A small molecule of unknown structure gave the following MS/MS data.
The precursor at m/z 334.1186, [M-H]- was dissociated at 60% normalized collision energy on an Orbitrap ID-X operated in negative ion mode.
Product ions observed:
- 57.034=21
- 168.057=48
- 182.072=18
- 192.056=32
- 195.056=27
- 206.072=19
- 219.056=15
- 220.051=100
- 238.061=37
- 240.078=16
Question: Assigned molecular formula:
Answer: C19H17N3O3
Question: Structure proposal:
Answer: Cc1ccc(CNc2ncnc3ccc(-c4ccc(CO)o4)cc23)o1
